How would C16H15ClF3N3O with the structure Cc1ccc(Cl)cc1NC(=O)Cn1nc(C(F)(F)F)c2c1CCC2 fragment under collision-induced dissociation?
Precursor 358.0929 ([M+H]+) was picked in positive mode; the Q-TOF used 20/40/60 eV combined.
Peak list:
+++ >30% | 189.064,358.094
++ 5-30% | 141.034,142.047,148.037,154.042,161.033,169.058
